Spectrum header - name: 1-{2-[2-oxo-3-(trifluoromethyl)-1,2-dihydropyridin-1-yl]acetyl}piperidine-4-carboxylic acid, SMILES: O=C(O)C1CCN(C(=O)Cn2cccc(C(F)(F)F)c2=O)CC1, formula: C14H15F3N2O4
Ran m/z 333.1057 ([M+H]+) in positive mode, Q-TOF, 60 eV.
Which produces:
+++ (>30%): [148.0376	146.0220]
++ (5-30%): [176.0326	128.0316	126.0155	112.0767]
+ (<5%): [101.0207	98.0411	84.0819]
Ion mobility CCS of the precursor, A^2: 168.8
